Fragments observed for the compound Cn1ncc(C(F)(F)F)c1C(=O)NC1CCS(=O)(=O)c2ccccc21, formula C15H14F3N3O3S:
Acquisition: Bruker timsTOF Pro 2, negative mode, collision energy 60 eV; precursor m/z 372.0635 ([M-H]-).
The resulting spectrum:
(77.040, 3) C6H5-|(82.010, 7)|(88.000, 2)|(102.016, 100)|(106.999, 8)|(122.022, 95)|(141.002, 8) C6H5O2S-|(149.033, 3) C5H4F3N2-
